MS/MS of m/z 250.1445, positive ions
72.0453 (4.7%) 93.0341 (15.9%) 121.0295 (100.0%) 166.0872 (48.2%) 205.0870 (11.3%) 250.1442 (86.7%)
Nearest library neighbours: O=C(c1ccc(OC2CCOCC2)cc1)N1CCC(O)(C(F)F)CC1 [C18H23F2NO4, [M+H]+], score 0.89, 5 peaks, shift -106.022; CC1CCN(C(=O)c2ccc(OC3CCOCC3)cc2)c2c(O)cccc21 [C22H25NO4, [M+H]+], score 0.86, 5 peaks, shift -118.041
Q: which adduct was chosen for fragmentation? [M+H]+
So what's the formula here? C14H19NO3
Q: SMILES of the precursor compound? CN(C)C(=O)c1ccc(OC2CCOCC2)cc1
Compound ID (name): N,N-dimethyl-4-(oxan-4-yloxy)benzamide
MS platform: Bruker timsTOF Pro 2
Collision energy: 20/40/60 eV combined
Collision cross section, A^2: 163.1
